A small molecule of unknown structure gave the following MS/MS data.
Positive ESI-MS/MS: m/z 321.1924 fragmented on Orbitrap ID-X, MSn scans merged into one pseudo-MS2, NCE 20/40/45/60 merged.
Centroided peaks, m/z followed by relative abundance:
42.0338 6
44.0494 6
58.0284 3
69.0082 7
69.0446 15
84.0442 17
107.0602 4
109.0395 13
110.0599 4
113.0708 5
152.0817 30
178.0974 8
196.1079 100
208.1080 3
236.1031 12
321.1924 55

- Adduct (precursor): [M+H]+
- Based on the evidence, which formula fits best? C16H24N4O3
- Structure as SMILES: Cc1cc(=O)n(CC(=O)NC2CCCC2)c(N2CCOCC2)n1
